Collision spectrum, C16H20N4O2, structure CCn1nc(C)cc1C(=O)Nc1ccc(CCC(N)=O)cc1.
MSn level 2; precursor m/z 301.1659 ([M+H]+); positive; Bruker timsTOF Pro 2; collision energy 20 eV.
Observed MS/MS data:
STRONG [>30%] at m/z 301.1667	284.1400	242.1295.
MEDIUM [5-30%] at m/z 137.0716.
WEAK [<5%] at m/z 256.1445	214.0976	111.0922	109.0400.
Ion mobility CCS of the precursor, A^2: 164.1
